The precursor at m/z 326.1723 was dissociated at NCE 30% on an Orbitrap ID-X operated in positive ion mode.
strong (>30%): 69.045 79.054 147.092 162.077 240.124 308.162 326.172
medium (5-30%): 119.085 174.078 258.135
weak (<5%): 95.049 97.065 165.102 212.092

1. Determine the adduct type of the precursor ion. [M+H]+
2. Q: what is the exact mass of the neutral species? 325.1651
3. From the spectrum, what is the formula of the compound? C16H19N7O
4. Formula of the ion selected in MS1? C16H20N7O+
5. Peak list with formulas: 240.124 C13H14N5+; 162.077 C7H8N5+; 69.045 C3H5N2+
6. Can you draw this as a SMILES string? OC1CC(Cn2cccn2)CC1Nc1nccc(-n2ccnc2)n1
